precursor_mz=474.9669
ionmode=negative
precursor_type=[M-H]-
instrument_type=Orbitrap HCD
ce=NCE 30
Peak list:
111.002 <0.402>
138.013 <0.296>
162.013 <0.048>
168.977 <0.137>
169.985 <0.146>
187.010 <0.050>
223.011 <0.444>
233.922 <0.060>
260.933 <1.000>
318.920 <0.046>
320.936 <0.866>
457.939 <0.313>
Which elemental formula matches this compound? C14H17BrN6O2S3
Which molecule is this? Ebrotidine
What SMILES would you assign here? NC(N)=Nc1nc(CSCCN=CNS(=O)(=O)c2ccc(Br)cc2)cs1
